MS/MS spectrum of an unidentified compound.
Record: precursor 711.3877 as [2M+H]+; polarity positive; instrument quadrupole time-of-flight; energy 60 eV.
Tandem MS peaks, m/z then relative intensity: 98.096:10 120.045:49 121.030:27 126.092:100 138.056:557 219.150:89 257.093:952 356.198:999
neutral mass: 355.1896
precursor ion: C40H51N6O6+
fragments: 356.198 C20H26N3O3+; 257.093 C14H13N2O3+; 138.056 C7H8NO2+
formula: C20H25N3O3
rdbe: 10
groups: amide; benzene ring; piperidine
smiles: CC(C)c1ocnc1C(=O)Nc1ccc(C(=O)N2CCCCC2C)cc1
name: N-[4-(2-methylpiperidine-1-carbonyl)phenyl]-5-(propan-2-yl)-1,3-oxazole-4-carboxamide
